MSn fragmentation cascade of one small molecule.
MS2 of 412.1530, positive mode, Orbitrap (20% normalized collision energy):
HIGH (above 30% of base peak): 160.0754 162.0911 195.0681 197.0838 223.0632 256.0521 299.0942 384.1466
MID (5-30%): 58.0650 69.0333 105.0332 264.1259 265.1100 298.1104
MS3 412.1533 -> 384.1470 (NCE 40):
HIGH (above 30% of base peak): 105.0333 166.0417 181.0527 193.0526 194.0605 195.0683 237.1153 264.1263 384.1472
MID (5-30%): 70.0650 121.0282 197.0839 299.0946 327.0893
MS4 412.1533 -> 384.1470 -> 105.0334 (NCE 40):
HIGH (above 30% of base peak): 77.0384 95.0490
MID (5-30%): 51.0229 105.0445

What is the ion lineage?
C21H23ClN5O2+ -(N2)-> C21H23ClN3O2+
1. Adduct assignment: [M+H]+
2. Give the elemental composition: C21H22ClN5O2
3. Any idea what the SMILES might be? CCC(C(=O)N1CCN(c2cccc(Cl)c2)CC1)n1nnc2ccccc2c1=O
